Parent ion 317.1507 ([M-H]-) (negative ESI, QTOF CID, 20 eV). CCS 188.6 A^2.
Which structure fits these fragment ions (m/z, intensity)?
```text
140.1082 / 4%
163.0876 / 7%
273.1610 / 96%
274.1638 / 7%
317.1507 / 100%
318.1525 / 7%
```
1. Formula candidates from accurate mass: C17H22N2O4 (+0.1 ppm), C14H26ClF3O2 (+2.0 ppm), C8H21F3N8S (+5.6 ppm); 35 CHNOPSFCl formulas within 10 ppm
2. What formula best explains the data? C17H22N2O4
3. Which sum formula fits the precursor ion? C17H21N2O4-
4. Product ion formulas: 273.1610 C16H21N2O2-; 163.0876 C9H11N2O-; 140.1082 C8H14NO-
5. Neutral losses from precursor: CO2 (carbon dioxide) to 273.1610
6. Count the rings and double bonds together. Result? 8
7. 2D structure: Cc1ccc(NC(=O)CN2CCCCCCC2=O)cc1C(=O)O
